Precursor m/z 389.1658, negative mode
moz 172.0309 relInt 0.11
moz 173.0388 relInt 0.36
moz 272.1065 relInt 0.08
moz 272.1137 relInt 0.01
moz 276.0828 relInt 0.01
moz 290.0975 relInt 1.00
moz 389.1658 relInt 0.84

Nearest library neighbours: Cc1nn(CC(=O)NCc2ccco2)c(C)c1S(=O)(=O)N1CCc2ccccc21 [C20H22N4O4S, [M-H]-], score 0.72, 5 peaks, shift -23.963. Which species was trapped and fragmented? [M-H]-. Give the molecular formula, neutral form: C19H26N4O3S. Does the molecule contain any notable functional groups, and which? amide; aniline nitrogen; sulfonamide; benzene ring; pyrazole. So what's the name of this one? N-(butan-2-yl)-2-[4-(2,3-dihydro-1H-indole-1-sulfonyl)-3,5-dimethyl-1H-pyrazol-1-yl]acetamide. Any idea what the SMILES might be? CCC(C)NC(=O)Cn1nc(C)c(S(=O)(=O)N2CCc3ccccc32)c1C. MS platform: Bruker timsTOF Pro 2. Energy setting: 20 eV. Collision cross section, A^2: 187.8.
